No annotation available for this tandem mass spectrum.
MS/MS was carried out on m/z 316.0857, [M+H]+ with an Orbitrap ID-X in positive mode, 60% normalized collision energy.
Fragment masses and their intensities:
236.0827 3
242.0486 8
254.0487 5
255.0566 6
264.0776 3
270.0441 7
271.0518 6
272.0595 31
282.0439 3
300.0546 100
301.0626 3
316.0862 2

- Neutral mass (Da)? 315.0775
- Precursor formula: C16H15ClN3O2+
- Which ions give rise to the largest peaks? 300.0546 C15H11ClN3O2+, 272.0595 C14H11ClN3O+, 270.0441 C14H9ClN3O+, 254.0487 C14H9ClN3+, 242.0486 C13H9ClN3+
- Candidate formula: C16H14ClN3O2
- Unsaturation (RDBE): 11
- Any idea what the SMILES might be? COc1cc2ncnc(Nc3cccc(Cl)c3)c2cc1OC
- Chemical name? Tyrphostin
